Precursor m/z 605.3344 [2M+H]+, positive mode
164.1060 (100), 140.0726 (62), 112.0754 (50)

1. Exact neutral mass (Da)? 302.1630
2. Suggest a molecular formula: C17H22N2O3
3. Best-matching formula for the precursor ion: C34H45N4O6+
4. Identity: N-[1-(3-methoxyphenyl)cyclopropyl]-1-methyl-2-oxopiperidine-4-carboxamide
5. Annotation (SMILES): COc1cccc(C2(NC(=O)C3CCN(C)C(=O)C3)CC2)c1
6. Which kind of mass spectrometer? Bruker timsTOF Pro 2
7. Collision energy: 60 eV
8. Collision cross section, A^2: 230.9
